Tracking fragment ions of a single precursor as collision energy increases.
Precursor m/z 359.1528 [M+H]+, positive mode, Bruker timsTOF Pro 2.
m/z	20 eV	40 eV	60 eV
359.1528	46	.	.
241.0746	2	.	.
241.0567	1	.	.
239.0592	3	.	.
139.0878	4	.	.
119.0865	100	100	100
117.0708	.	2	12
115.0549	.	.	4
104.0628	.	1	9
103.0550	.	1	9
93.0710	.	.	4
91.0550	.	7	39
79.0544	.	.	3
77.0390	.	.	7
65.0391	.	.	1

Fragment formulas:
119.0865 C9H11+; 117.0708 C9H9+; 91.0550 C7H7+
Identify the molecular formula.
C20H23ClN2O2
Structure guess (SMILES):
Cc1cccc(C)c1CN1CC2CN(C(=O)c3ccc(Cl)o3)CC2C1
